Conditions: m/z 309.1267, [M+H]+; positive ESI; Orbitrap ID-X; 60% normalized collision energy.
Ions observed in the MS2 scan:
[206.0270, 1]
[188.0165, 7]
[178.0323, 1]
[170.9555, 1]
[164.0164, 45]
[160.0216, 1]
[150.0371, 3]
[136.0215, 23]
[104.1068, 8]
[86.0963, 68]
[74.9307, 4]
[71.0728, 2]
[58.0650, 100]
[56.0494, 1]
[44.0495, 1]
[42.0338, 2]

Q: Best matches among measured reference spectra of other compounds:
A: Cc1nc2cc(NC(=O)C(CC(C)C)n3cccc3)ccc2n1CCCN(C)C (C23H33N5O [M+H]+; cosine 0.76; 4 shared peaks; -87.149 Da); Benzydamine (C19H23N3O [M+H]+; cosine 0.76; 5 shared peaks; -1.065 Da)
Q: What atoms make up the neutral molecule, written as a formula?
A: C15H20N2O3S
Q: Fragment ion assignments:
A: 164.0164 C8H6NOS+; 136.0215 C7H6NS+; 104.1068 C5H14NO+; 86.0963 C5H12N+; 58.0650 C3H8N+
Q: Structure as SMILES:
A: CN(C)CCCOC(=O)CC1Sc2ccccc2NC1=O
